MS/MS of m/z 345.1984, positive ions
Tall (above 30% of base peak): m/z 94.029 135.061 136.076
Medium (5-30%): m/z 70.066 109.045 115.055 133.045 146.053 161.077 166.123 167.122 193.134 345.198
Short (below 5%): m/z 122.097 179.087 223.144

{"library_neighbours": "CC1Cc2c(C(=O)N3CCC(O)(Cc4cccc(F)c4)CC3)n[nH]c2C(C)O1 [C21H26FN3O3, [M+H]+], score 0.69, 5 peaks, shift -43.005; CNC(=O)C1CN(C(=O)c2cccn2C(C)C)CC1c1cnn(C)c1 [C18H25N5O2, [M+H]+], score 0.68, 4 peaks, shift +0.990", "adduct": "[M+H]+", "formula": "C20H25FN2O2", "smiles": "CC(C)n1cccc1C(=O)N(C)C1CCOC(c2ccc(F)cc2)C1", "name": "N-[2-(4-fluorophenyl)oxan-4-yl]-N-methyl-1-(propan-2-yl)-1H-pyrrole-2-carboxamide", "instrument": "Bruker timsTOF Pro 2", "collision_energy": "20/40/60 eV combined"}
